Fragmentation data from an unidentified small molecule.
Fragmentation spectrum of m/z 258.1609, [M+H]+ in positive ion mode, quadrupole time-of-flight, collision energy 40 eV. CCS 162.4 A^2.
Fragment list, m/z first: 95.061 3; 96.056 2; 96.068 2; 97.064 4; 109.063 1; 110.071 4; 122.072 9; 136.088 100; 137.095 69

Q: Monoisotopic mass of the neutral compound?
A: 257.1528
Q: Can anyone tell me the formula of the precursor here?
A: C15H20N3O+
Q: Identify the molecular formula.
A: C15H19N3O
Q: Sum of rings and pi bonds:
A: 8
Q: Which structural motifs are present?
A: benzene ring
Q: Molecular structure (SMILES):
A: CCc1ccccc1OCc1nnc2n1CCCC2
Q: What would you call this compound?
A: 3-[(2-ethylphenoxy)methyl]-5H,6H,7H,8H-[1,2,4]triazolo[4,3-a]pyridine
